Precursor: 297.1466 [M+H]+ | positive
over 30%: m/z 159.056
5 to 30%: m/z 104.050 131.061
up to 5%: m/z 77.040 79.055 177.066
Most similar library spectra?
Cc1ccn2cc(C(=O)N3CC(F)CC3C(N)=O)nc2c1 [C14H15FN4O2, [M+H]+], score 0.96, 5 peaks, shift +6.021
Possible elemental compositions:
C15H16N6O (+2.6 ppm), C14H21ClN4O (-3.6 ppm), C17H22F2S (-5.8 ppm); 32 CHNOPSFCl formulas within 10 ppm
Proposed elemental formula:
C15H16N6O
Which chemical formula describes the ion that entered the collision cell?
C15H17N6O+
Label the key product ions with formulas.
159.056 C9H7N2O+; 131.061 C8H7N2+
What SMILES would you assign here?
Cc1ccn2cc(C(=O)N3CCn4c(C)nnc4C3)nc2c1
Instrument:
Bruker timsTOF Pro 2
Collision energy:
40 eV
Collision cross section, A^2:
172.2
